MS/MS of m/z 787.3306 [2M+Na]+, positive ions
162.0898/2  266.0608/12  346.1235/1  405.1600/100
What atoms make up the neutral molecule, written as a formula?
C19H24F2N2O4
What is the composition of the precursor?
C38H48F4N4NaO8+
Q: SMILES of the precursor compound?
CC(=O)NC(CC(=O)N1CCCCC1CCC(=O)O)c1c(F)cccc1F
Compound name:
3-{1-[3-(2,6-difluorophenyl)-3-acetamidopropanoyl]piperidin-2-yl}propanoic acid
Which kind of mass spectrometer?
Bruker timsTOF Pro 2
Which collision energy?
60 eV
Collision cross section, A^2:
271.6
